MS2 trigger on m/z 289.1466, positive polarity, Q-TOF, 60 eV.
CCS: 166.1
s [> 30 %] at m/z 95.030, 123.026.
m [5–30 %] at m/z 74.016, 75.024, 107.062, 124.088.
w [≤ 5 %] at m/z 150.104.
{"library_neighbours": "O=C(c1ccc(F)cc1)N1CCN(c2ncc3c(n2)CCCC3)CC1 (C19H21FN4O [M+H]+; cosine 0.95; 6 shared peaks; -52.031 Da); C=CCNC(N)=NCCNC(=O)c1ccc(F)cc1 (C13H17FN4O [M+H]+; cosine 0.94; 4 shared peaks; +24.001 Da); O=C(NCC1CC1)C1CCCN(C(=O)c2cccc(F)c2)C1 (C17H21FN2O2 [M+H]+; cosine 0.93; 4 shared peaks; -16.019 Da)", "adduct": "[M+H]+", "formula": "C15H17FN4O", "precursor_ion": "C15H18FN4O+", "fragments": "123.026 C7H4FO+, 95.030 C6H4F+", "smiles": "c1cc(C(=O)NCCNc2nc(C)cc(C)n2)ccc1F", "name": "N-{2-[(4,6-dimethylpyrimidin-2-yl)amino]ethyl}-4-fluorobenzamide"}
